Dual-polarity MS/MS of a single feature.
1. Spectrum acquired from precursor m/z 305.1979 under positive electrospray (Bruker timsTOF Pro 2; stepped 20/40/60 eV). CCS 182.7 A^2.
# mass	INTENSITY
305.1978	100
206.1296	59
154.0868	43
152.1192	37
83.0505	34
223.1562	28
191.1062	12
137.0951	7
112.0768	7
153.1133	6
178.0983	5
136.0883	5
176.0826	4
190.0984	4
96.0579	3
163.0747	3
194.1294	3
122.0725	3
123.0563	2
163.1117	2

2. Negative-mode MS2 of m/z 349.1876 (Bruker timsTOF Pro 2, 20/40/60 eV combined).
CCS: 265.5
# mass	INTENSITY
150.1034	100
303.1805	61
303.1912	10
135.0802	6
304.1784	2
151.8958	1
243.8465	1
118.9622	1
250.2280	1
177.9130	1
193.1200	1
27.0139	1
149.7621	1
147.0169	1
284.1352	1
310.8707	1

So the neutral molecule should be 304.1906 from 305.1979 as [M+H]+; 304.1894 from 349.1876 as [M+HCOO]-.
1. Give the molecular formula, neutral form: C16H24N4O2
2. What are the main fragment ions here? from the [M+H]+ precursor, 223.1562 C11H19N4O+; 206.1296 C11H16N3O+; 154.0868 C8H12NO2+; 152.1192 C8H14N3+; 83.0505 C5H7O+
3. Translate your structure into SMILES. CC1CC1C(=O)NCCC(=O)Nc1cnc(C(C)(C)C)nc1
